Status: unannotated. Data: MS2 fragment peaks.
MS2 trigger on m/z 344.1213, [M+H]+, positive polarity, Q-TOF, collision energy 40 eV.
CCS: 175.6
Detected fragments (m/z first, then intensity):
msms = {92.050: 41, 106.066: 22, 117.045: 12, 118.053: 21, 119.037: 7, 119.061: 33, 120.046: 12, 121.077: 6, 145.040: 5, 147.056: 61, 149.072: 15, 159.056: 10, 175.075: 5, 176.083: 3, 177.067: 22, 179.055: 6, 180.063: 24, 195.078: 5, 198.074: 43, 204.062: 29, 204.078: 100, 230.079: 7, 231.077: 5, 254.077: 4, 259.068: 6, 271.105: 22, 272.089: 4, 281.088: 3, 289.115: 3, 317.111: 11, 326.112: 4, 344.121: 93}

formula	C18H15F2N3O2
smiles	O=C(c1ccc2cncn2c1)N1CC(O)CC1c1ccc(F)c(F)c1
